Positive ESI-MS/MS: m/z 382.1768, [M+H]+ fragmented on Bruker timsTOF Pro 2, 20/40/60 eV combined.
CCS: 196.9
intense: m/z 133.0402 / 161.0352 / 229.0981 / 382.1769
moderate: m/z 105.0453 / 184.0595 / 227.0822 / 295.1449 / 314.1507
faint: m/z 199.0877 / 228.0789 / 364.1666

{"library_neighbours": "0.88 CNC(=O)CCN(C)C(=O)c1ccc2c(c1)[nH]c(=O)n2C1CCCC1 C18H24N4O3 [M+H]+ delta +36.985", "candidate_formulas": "C21H23N3O4 (+1.8 ppm), C13H27N5O6S (+3.5 ppm), C12H28N7O3PS (-4.4 ppm), C13H28ClN7O2S (-4.8 ppm), C15H32N3O2PS2 (+5.7 ppm); 78 CHNOPSFCl formulas within 10 ppm", "formula": "C21H23N3O4", "fragments": "314.1507 C17H20N3O3+; 229.0981 C13H13N2O2+; 161.0352 C8H5N2O2+; 133.0402 C7H5N2O+; 105.0453 C6H5N2+", "groups": "amide, benzene ring, morpholine, furan, imidazole", "smiles": "O=C(c1ccc2c(c1)[nH]c(=O)n2C1CCCC1)N1CCOC(c2ccco2)C1"}
